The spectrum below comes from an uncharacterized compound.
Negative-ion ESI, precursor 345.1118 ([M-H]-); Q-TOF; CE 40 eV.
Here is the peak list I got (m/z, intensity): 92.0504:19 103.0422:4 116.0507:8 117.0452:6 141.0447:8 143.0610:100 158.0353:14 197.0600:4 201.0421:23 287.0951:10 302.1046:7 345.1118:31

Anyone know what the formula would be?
C18H14N6O2
Connectivity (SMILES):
O=C(Nc1ccc(-c2n[nH]c(=O)[nH]2)cc1)c1ccn(-c2ccccc2)n1
Record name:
N-[4-(5-oxo-4,5-dihydro-1H-1,2,4-triazol-3-yl)phenyl]-1-phenyl-1H-pyrazole-3-carboxamide
